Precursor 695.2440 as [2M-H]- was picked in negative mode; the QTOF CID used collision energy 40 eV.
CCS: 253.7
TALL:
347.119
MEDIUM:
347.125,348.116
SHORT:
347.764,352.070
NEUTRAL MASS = 348.1256
FORMULA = C16H20N4O3S
